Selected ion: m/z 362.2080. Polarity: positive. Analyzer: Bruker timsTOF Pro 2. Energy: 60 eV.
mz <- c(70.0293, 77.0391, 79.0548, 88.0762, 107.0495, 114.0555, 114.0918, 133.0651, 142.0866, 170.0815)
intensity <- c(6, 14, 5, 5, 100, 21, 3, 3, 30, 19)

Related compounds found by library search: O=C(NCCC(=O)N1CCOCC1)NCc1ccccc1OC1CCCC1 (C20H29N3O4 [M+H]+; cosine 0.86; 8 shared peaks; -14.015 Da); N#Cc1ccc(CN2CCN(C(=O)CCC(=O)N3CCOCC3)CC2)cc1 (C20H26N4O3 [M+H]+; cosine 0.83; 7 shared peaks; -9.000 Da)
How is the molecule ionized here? [M+H]+
Monoisotopic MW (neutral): 361.2002
Formulas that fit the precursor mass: C11H29ClFN7O3 (+0.8 ppm), C19H27N3O4 (+1.6 ppm), C14H28ClN7O2 (+3.9 ppm), C10H26F3N9S (+6.4 ppm), C15H23N9O2 (+9.0 ppm); 37 CHNOPSFCl formulas within 10 ppm
What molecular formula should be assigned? C19H27N3O4
Which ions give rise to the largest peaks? 142.0866 C7H12NO2+, 114.0555 C5H8NO2+, 107.0495 C7H7O+
SMILES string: c1ccc(CN2CCN(C(=O)CCC(=O)N3CCOCC3)CC2)cc1O
